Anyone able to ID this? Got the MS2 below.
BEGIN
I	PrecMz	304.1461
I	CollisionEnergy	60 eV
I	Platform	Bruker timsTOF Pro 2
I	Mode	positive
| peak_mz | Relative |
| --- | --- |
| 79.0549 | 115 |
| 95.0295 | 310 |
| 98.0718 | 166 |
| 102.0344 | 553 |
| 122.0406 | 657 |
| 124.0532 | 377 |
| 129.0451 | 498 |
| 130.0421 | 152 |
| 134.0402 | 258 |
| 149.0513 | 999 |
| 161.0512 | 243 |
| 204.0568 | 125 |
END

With [M+H]+ as the ion type, we get M = 304.1461 - 1.0073 = 303.1388.
Candidate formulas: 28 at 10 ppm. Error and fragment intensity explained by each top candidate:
C9H18FN9S -0.6 ppm, 77%
C16H18FN3O2 +1.7 ppm, 92%
C9H15F2N9O +6.8 ppm, 75%
The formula C16H18FN3O2 best accounts for the observed fragments, at +1.7 ppm and RDBE 9.
Explained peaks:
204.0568 C10H7FN3O+, loss of C6H12O
161.0512 C9H6FN2+, loss of C7H13NO2
95.0295 C6H4F+, loss of C10H15N3O2
Answer: C16H18FN3O2, CC(O)(C(=O)Nc1cnn(-c2ccccc2F)c1)C1CCC1
